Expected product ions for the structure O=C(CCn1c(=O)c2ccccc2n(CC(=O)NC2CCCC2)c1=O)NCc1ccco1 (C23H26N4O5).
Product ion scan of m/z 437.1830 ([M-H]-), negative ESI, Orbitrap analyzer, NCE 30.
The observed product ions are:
Ion m/z | I % | ion
132.0457 | 13 | C8H6NO-
175.0514 | 69 | C9H7N2O2-
193.0621 | 28 | 
243.1134 | 13 | 
286.1204 | 100 | C15H16N3O3-
312.0997 | 41 | C16H14N3O4-
326.1162 | 30 | C17H16N3O4-
